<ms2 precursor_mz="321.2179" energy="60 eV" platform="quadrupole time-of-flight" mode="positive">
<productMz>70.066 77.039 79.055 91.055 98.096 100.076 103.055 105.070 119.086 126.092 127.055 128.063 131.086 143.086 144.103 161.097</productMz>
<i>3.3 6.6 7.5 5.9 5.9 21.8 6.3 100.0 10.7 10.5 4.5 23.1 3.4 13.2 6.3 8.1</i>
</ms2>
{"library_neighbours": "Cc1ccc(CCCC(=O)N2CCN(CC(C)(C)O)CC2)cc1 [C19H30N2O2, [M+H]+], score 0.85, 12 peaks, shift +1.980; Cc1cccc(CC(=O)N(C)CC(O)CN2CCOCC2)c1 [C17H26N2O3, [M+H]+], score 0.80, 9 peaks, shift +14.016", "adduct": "[M+H]+", "neutral_mass": "320.2100", "candidate_formulas": "C18H28N2O3 (+2.0 ppm), C12H29N6O2P (+5.2 ppm), C16H25FN6 (-5.8 ppm), C18H31ClF2 (+7.5 ppm); 15 CHNOPSFCl formulas within 10 ppm", "formula": "C18H28N2O3", "smiles": "N1(CC(O)CNC(=O)CCCc2ccc(C)cc2)CCOCC1"}
